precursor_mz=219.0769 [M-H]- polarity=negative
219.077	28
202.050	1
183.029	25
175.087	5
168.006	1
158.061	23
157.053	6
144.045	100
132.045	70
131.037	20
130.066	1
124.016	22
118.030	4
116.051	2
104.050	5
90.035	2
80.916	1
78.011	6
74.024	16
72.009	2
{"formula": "C11H12N2O3", "diagnostic_ions": "74.024 = glycinate", "np_class": "Amino acids and Peptides / Small peptides / Aminoacids", "smiles": "NC(Cc1c[nH]c2ccc(O)cc12)C(=O)O", "name": "5-hydroxy-L-tryptophan", "instrument": "Orbitrap ID-X, MSn scans merged into one pseudo-MS2", "collision_energy": "merged NCE 20/30/40/60"}
